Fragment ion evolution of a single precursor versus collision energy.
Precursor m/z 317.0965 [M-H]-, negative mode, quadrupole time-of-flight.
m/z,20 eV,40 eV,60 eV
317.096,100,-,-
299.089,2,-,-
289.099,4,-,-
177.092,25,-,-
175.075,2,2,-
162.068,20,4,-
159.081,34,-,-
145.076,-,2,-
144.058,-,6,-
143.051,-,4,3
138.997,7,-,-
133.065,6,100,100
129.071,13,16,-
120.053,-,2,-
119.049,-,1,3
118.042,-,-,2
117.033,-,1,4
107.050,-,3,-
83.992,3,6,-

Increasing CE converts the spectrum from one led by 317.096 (C16H17N2O3S-) to one led by 133.065 (C9H9O-).
{"formula": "C16H18N2O3S", "smiles": "COc1ccc(C2(C(=O)NCc3nccs3)CC(O)C2)cc1"}
